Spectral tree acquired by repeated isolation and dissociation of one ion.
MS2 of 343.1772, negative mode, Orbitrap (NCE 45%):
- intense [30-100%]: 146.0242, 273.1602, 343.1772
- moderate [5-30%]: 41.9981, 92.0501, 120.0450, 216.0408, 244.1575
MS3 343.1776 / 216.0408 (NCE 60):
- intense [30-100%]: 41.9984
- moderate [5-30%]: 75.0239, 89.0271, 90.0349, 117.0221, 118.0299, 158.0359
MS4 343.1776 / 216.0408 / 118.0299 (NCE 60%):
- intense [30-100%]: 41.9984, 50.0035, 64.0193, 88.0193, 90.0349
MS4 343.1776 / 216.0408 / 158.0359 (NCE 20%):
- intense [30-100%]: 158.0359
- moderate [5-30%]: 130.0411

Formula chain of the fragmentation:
C18H23N4O3-, minus C8H17N gives C10H6N3O3-, minus C3H2N2O2 gives C7H4NO-
C18H23N4O3-, minus C8H17N gives C10H6N3O3-, minus C2H2O2 gives C8H4N3O-
ADDUCT	[M-H]-
FORMULA	C18H24N4O3
SMILES	O=C(Nc1ccc(C2=NNC(=O)CO2)cc1)N1CCC(C)C(C)(C)C1
